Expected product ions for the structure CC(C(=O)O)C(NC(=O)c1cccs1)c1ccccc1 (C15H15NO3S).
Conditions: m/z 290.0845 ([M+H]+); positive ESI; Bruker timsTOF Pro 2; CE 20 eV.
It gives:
m/z = 91.053 107.050 110.990 117.070 128.017 145.065 163.076 216.048 272.075
Abundance = 3 40 50 3 100 21 4 82 2
